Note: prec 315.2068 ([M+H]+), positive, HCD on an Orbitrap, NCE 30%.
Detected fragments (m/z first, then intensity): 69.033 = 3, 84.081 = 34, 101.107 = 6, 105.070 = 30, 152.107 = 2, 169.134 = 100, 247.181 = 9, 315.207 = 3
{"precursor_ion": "C19H27N2O2+", "diagnostic_ions": "84.081 = tetrahydropyridinium (piperidine type)", "formula": "C19H26N2O2", "groups": "amide; benzene ring; piperidine", "smiles": "CC(CC(=O)N1CCC(NC(=O)C2CC2)CC1)c1ccccc1"}
